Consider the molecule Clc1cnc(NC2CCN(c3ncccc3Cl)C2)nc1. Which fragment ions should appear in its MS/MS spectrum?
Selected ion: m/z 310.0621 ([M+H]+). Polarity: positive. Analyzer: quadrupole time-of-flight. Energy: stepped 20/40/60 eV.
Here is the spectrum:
data <- data.frame(mz_values = c(111.9954, 141.0219, 153.0221, 154.0182, 166.0290, 181.0532, 182.0496, 310.0629),
  intensity_values = c(44, 52, 22, 11, 17, 57, 27, 100))
